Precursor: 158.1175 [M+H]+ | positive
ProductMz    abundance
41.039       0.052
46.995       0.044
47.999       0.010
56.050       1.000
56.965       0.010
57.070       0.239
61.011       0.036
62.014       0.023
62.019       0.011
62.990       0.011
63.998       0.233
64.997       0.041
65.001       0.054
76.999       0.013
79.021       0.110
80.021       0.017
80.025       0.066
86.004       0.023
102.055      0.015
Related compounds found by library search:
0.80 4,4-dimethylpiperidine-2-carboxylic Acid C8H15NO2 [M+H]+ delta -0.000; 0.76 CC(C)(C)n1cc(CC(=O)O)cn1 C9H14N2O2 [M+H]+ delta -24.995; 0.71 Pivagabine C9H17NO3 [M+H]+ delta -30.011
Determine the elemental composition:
C8H15NO2
What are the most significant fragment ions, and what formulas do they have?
57.070 C4H9+, 56.050 C3H6N+, 41.039 C3H5+
Any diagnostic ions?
57.070 = butyl cation
Enter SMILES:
CC(C)(C)N1CCC1C(=O)O
Instrument:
Orbitrap ID-X
CE:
60% (normalized)
